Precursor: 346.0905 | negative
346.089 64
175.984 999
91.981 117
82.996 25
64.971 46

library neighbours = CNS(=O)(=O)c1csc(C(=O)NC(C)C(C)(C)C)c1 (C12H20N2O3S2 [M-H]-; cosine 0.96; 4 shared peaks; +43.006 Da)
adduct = [M-H]-
formula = C13H21N3O4S2
fragments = 175.984 C5H6NO2S2-; 91.981 CH2NO2S-; 64.971 HO2S-
groups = amide; methoxy; tertiary amine; sulfonamide; pyrrolidine; thiophene
smiles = CNS(=O)(=O)c1csc(C(=O)NC2CCN(CCOC)C2)c1
instrument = Bruker timsTOF Pro 2
collision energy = stepped 20/40/60 eV
ccs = 185.4
